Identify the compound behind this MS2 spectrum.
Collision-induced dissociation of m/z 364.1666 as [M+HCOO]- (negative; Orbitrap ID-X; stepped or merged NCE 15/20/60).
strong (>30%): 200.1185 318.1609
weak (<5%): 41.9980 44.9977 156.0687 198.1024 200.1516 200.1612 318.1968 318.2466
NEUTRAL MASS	319.1685
FORMULA	C20H21N3O
SMILES	c1(C2CCN(C(=O)Cc3ccccc3)CC2)nc2ccccc2[nH]1
